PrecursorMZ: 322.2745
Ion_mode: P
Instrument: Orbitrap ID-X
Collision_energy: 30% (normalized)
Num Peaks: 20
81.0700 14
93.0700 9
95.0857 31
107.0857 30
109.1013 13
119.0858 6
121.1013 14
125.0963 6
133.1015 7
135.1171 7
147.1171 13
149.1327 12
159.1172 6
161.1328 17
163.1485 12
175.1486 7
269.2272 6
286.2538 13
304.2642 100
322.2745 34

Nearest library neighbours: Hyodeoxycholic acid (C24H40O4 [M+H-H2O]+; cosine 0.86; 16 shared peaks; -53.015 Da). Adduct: [M+H]+. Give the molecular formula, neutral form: C20H35NO2. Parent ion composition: C20H36NO2+. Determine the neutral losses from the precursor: H2O (water) to 304.2642, H4O2 (two waters) to 286.2538. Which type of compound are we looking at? Organic oxygen compounds > Organooxygen compounds. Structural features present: alcohol; primary amine. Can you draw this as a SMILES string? C=C1CCC2C(CN)C(C3(C)CCC(O)CC3CO)CCC12C. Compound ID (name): rosiptor.
